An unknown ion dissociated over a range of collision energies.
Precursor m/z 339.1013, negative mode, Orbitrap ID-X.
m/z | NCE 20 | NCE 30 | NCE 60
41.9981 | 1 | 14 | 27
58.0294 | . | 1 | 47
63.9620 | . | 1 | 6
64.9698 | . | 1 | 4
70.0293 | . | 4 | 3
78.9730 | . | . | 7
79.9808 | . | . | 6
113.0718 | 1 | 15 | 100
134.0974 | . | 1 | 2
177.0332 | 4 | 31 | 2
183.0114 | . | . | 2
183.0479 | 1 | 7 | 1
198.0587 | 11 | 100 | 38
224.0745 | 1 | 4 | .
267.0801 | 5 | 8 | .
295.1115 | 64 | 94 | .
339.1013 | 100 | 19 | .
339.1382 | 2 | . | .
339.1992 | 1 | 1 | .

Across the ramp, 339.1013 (C15H19N2O5S-) is the base peak at the low end and 113.0718 (C5H9N2O-) at the high end.
Determine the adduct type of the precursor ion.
[M-H]-
Fragment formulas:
295.1115 C14H19N2O3S-, 198.0587 C9H12NO2S-, 177.0332 C5H9N2O3S-, 113.0718 C5H9N2O-, 58.0294 C2H4NO-, 41.9981 CNO-
What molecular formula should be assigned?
C15H20N2O5S
Annotation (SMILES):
CC(C)c1ccc(C(=O)O)cc1S(=O)(=O)N1CCNC(=O)CC1
